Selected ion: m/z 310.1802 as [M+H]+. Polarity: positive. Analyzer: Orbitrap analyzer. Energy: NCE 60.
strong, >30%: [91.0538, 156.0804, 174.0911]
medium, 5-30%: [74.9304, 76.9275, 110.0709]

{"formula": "C20H23NO2", "diagnostic_ions": "91.0538 = benzyl/tropylium", "groups": "lactam; benzene ring", "smiles": "CCCOc1ccc(C2CC(=O)Nc3cc(C)c(C)cc32)cc1"}
